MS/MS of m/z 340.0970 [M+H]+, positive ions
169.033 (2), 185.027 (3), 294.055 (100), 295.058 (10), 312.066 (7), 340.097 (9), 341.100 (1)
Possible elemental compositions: C14H17N3O5S (+2.5 ppm), C12H19FNO7P (+4.1 ppm), C13H18N5O2PS (-6.4 ppm); 84 CHNOPSFCl formulas within 10 ppm. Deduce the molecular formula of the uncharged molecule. C14H17N3O5S. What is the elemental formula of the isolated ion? C14H18N3O5S+. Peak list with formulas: 312.066 C12H14N3O5S+; 294.055 C12H12N3O4S+; 185.027 C8H9O3S+. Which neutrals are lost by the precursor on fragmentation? C2H4 (ethylene) to 312.066, C2H6O (ethanol) to 294.055. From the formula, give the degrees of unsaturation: 8. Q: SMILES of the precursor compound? CCOC(=O)c1cc(NS(=O)(=O)c2ccc(OC)cc2C)[nH]n1. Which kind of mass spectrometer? Bruker timsTOF Pro 2. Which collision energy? 20 eV. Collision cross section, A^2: 182.0.
